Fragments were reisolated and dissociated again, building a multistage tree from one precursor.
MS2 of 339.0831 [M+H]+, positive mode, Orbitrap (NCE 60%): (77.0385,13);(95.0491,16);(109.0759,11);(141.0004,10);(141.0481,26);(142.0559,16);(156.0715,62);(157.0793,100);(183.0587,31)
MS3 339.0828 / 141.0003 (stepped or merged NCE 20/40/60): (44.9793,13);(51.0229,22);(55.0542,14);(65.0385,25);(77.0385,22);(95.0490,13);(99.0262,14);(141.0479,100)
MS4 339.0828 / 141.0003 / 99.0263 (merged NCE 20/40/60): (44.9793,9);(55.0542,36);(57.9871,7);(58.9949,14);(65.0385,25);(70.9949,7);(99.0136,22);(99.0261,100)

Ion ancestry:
C15H19N2O3S2+, minus C9H14N2OS gives C6H5O2S+
{"formula": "C15H18N2O3S2", "smiles": "CC(C)(C)c1csc(NC(=O)CS(=O)(=O)c2ccccc2)n1"}
